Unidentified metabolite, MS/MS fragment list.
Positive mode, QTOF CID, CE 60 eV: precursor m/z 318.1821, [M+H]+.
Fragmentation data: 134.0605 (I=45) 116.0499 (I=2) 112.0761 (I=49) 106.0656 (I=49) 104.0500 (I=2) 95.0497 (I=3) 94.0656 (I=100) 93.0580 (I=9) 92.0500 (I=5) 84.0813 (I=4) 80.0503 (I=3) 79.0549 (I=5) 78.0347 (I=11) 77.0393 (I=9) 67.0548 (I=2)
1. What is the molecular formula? C17H23N3O3
2. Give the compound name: (3aS,6aS)-N,N-dimethyl-4-[3-(pyridin-3-yl)propanoyl]-hexahydro-2H-furo[3,2-b]pyrrole-5-carboxamide
3. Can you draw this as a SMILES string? CN(C)C(=O)C1CC2OCCC2N1C(=O)CCc1cccnc1
